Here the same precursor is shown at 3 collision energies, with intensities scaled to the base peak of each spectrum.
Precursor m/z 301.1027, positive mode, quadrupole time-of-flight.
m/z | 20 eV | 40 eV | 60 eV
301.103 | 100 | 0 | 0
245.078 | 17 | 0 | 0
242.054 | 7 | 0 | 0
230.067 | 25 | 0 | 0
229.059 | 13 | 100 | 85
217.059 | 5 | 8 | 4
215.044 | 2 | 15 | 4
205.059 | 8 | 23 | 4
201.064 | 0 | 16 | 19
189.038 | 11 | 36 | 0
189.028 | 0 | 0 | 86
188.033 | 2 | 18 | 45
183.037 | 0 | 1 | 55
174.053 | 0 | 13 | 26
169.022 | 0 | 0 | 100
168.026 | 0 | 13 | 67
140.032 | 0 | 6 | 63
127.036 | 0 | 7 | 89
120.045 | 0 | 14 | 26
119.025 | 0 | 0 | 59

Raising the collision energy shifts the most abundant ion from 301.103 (C11H12F3N6O+) to 169.022 (C7H3F2N2O+).
{"adduct": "[M+H]+", "fragments": "245.078 C8H8F3N6+, 215.044 C9H6F3N2O+, 205.059 C8H8F3N2O+, 201.064 C9H8F3N2+, 189.028 C7H4F3N2O+, 188.033 C8H5F3NO+, 183.037 C8H5F2N2O+, 169.022 C7H3F2N2O+", "formula": "C11H11F3N6O", "smiles": "Cn1nnc(Cn2nc(C3CC3)cc(C(F)(F)F)c2=O)n1"}
